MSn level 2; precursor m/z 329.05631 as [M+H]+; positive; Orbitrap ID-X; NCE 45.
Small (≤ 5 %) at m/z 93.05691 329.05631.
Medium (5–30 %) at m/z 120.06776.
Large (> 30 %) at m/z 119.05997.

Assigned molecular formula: C14H11F3N2O2S. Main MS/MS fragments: 120.06776 C7H8N2+; 119.05997 C7H7N2+. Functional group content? sulfonamide; benzene ring; pyridine; trifluoromethyl. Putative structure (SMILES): n1cccc2c1CN(S(=O)(=O)c1ccc(C(F)(F)F)cc1)C2.
